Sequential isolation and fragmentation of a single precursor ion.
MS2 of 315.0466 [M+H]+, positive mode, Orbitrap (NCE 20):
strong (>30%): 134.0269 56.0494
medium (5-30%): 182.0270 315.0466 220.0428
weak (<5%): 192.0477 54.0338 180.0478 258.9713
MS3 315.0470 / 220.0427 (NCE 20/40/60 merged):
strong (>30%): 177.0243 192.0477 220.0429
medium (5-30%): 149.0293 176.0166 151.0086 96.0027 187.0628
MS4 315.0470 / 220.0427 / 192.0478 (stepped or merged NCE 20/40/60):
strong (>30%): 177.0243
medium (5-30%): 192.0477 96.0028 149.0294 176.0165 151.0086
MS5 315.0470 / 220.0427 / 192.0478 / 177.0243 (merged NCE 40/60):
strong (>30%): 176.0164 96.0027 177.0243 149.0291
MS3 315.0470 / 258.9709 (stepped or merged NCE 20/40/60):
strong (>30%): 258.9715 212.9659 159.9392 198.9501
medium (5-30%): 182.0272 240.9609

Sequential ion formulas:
C12H15N2O4S2+, minus CH5NO2S gives C11H10NO2S+, minus CO gives C10H10NOS+, minus CH3 gives C9H7NOS+
Q: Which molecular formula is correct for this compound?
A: C12H14N2O4S2
Q: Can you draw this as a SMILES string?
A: COc1cccc2sc(OC3CN(S(C)(=O)=O)C3)nc12
